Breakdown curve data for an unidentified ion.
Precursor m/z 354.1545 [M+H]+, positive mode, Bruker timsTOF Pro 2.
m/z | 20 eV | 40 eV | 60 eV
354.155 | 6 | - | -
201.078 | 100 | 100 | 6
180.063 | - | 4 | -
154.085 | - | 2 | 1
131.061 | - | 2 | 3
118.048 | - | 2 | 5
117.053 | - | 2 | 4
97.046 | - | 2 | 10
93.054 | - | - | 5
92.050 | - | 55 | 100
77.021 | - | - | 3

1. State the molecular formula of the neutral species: C16H18F3N5O
2. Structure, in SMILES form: O=C(Nc1ccnn1Cc1ccccn1)N1CCC(C(F)(F)F)CC1
